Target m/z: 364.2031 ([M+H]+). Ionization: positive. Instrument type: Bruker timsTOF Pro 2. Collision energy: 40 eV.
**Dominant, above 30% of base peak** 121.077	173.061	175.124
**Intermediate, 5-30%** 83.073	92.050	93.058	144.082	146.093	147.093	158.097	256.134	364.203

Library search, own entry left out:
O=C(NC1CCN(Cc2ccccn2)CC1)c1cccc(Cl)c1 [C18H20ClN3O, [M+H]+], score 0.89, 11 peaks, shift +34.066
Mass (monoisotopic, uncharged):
363.1947
Which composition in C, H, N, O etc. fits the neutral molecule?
C22H25N3O2
Fragmentation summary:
256.134 C16H18NO2+; 175.124 C11H15N2+; 173.061 C11H9O2+; 147.093 C9H11N2+; 144.082 C10H10N+; 121.077 C7H9N2+; 93.058 C6H7N+; 92.050 C6H6N+
RDBE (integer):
12
Tentative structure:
Cc1c(C(=O)NC2CCN(Cc3ccccn3)CC2)oc2c(C)cccc12
